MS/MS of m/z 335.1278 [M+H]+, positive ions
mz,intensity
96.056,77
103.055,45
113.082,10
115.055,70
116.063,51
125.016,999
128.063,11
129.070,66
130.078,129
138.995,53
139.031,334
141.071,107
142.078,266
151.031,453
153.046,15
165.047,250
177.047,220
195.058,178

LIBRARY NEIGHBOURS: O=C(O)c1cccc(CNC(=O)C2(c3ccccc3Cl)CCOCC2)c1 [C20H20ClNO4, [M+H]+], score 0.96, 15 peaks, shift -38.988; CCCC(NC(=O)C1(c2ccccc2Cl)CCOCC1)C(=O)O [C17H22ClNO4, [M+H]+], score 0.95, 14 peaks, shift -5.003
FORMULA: C16H19ClN4O2
SMILES: CC(NC(=O)C1(c2ccccc2Cl)CCOCC1)c1nc[nH]n1
NAME: 4-(2-chlorophenyl)-N-[1-(1H-1,2,4-triazol-3-yl)ethyl]oxane-4-carboxamide
INSTRUMENT: Bruker timsTOF Pro 2
COLLISION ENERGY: 40 eV
CCS: 174.4
